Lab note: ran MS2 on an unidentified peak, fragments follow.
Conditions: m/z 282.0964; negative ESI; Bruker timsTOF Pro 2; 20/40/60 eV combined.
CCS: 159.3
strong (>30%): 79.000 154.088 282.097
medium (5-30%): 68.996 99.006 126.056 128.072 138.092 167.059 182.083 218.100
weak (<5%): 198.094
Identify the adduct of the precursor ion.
[M-H]-
Neutral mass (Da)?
283.1031
Proposed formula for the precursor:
C11H15F3NO4-
m/z 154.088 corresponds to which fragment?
C8H12NO2-
Which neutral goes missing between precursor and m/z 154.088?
C3H3F3O2
Molecular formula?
C11H16F3NO4
Can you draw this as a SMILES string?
C(F)(F)(F)COC(C)C(=O)N1CCCCC1C(=O)O
